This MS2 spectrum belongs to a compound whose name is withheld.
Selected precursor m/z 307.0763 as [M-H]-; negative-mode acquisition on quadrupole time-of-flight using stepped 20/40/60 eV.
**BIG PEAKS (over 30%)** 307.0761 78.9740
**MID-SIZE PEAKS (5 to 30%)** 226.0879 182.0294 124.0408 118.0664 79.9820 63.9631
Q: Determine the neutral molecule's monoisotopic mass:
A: 308.0831
Q: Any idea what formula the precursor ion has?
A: C14H15N2O4S-
Q: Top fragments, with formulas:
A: 226.0879 C14H12NO2-; 79.9820 H2NO2S-; 78.9740 HNO2S-
Q: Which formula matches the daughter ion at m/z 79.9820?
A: H2NO2S-
Q: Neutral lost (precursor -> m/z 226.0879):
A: H3NO2S
Q: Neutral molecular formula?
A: C14H16N2O4S
Q: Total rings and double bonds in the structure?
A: 8
Q: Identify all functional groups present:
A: amide, sulfonamide, benzene ring, furan
Q: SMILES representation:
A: Cc1occc1C(=O)NCc1ccc(CS(N)(=O)=O)cc1
